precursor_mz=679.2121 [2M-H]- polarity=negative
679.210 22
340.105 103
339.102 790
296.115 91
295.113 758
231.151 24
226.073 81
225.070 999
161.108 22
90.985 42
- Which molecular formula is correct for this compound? C15H20N2O5S
- Can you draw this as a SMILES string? Cc1ccc(NC(=O)C(C)(C)C(=O)O)cc1N1CCCS1(=O)=O
- MS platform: Bruker timsTOF Pro 2
- Collision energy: stepped 20/40/60 eV
- Collision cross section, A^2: 235.1
